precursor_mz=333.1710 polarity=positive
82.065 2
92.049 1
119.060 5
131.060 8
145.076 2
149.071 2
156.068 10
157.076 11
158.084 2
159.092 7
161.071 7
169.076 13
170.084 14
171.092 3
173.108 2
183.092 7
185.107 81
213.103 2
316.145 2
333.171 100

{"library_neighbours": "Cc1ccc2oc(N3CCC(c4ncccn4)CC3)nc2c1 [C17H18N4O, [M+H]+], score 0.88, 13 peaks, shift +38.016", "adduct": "[M+H]+", "candidate_formulas": "C20H20N4O (0.0 ppm), C16H25FO6 (+0.6 ppm), C14H25ClF4N2 (-1.6 ppm), C13H17FN10 (+4.7 ppm), C17H26F2O2S (+4.7 ppm); 23 CHNOPSFCl formulas within 5 ppm", "formula": "C20H20N4O", "smiles": "C1CN(c2nc3cc(C)ccc3o2)CCC1c1nc2ccccc2[nH]1", "instrument": "Orbitrap ID-X", "collision_energy": "stepped or merged NCE 20/45/60"}
